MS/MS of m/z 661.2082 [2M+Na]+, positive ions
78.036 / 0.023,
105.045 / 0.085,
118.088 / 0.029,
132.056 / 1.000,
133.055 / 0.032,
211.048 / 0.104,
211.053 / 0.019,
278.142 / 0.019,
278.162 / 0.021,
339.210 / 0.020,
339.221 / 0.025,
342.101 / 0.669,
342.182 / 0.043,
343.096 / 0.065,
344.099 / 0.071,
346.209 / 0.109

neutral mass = 319.1103
formula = C14H17N5O2S
fragments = 132.056 C7H6N3+, 105.045 C6H5N2+
rdbe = 9
smiles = CCn1nc(C)c(S(=O)(=O)Nc2cnn3ccccc23)c1C
name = 1-ethyl-3,5-dimethyl-N-{pyrazolo[1,5-a]pyridin-3-yl}-1H-pyrazole-4-sulfonamide
instrument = Bruker timsTOF Pro 2
collision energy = 40 eV
ccs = 251.4
